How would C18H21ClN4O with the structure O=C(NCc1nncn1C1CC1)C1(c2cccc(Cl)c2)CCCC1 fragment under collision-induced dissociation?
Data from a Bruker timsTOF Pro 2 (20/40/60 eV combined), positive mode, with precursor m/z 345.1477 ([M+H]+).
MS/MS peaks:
s [> 30 %] at m/z 125.0156, 139.0984, 179.0631, 345.1482.
m [5–30 %] at m/z 110.0716, 122.0715.
w [≤ 5 %] at m/z 67.0545, 70.0400, 89.0385, 97.0511.
